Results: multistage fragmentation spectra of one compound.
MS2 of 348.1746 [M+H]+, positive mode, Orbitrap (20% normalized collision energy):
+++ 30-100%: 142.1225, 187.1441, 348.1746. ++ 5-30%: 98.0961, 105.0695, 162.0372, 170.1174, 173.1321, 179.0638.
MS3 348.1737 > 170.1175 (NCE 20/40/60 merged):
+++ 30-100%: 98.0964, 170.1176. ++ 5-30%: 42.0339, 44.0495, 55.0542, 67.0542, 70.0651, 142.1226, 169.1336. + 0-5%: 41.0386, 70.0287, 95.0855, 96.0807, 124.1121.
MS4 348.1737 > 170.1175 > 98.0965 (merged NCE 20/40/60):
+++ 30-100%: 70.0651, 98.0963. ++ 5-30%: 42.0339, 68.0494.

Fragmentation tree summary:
C18H26N3O2S+ -(C9H10N2S)-> C9H16NO2+ -(C3H4O2)-> C6H12N+
What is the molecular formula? C18H25N3O2S. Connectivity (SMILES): N(CCc1nc2ccccc2s1)C(=O)CN1CCCCC1CCO.
